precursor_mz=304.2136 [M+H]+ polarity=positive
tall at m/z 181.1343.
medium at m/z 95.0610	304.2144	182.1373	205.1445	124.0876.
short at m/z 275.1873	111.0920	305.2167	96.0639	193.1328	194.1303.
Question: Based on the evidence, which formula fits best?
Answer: C16H25N5O
Question: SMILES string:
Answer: Cc1nn(C)c(C)c1C1OCCC1CNCc1cnn(C)c1
Question: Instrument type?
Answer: Bruker timsTOF Pro 2
Question: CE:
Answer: 20 eV
Question: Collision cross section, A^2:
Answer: 165.5
